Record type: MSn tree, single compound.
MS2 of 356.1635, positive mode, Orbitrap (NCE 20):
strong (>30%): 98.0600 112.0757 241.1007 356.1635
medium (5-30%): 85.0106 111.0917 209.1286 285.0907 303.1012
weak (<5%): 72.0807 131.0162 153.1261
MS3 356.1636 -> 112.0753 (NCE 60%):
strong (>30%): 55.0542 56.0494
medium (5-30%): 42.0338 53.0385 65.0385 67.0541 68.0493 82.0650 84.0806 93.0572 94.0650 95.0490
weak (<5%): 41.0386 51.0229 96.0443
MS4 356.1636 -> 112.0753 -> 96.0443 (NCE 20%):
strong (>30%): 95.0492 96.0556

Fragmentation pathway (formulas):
C16H26N3O4S+ -(C10H16N2O3S)-> C6H10NO+ -(CH4)-> C5H6NO+
adduct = [M+H]+
formula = C16H25N3O4S
smiles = O=C(NC1CSC(C(=O)O)C1)C1CCN(C(=O)N2CCCC2)CC1
